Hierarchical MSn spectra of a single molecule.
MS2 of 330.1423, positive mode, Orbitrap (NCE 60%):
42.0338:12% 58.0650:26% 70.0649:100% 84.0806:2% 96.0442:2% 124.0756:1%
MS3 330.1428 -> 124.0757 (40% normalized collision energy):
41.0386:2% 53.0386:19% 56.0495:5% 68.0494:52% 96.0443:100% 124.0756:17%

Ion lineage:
C15H19F3N3O2+ -(C8H9F3N2O)-> C7H10NO+
1. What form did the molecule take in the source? [M+H]+
2. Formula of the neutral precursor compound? C15H18F3N3O2
3. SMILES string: CN1CC(CN2CC(Oc3ccnc(C(F)(F)F)c3)C2)CC1=O
